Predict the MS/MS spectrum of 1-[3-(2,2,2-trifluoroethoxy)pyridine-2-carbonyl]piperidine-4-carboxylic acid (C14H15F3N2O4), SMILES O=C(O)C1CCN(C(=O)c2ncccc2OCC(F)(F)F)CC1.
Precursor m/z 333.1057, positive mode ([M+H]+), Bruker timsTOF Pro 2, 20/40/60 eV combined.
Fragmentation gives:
intense (>30%)	333.1063 / 204.0271 / 176.0325
moderate (5-30%)	315.0957 / 287.1005 / 156.0262 / 112.0202 / 96.0250 / 84.0249
faint (<5%)	128.0311 / 112.0761 / 78.0347 / 76.0190
CCS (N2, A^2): 165.7
